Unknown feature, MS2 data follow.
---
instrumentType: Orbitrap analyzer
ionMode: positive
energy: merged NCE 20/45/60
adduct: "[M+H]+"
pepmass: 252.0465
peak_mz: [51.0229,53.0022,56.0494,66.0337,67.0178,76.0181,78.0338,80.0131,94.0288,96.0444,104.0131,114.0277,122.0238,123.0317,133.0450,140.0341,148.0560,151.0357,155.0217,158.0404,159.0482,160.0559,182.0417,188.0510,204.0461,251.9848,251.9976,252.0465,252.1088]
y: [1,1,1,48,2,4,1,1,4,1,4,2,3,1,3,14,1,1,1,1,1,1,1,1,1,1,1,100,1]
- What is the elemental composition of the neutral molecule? C12H7F2NO3
- Which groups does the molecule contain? carboxylic acid; benzene ring; pyridine; aryl fluoride
- SMILES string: c1cc(C(=O)O)cc(Oc2ccc(F)cc2F)n1
